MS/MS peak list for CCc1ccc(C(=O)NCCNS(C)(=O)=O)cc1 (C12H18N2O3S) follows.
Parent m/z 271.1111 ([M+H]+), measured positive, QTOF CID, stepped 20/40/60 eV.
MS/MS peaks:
|| MZ || int || assignment ||
|| 77.0389 || 14 || C6H5+ ||
|| 79.0546 || 16 || C6H7+ ||
|| 103.0546 || 12 || C8H7+ ||
|| 105.0703 || 21 || C8H9+ ||
|| 133.0656 || 100 || C9H9O+ ||
